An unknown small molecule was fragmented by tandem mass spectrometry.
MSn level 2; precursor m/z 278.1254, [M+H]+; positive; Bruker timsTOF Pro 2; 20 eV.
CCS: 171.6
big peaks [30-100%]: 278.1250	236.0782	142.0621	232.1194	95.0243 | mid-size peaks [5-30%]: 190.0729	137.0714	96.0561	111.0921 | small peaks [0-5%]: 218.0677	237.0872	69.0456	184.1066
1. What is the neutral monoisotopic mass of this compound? 277.1175
2. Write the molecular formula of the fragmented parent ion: C12H16N5O3+
3. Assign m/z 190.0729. C8H8N5O+
4. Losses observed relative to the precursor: C3H6 (propene) to 236.0782; CH2O2 (formic acid (or H2O + CO)) to 232.1194
5. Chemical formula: C12H15N5O3
6. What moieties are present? carboxylic acid, amide, pyrazole
7. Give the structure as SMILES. c1nn(CC(=O)O)cc1NC(=O)c1ccnn1CCC
